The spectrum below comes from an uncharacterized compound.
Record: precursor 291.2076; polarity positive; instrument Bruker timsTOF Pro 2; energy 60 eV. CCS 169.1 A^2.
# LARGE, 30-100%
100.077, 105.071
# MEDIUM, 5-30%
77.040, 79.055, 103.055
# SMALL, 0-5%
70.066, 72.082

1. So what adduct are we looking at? [M+H]+
2. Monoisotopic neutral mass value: 290.1994
3. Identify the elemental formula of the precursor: C17H27N2O2+
4. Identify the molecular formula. C17H26N2O2
5. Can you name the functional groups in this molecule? amide; tertiary amine; benzene ring; morpholine
6. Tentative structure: CCC(Cc1ccc(C)cc1)NC(=O)CN1CCOCC1
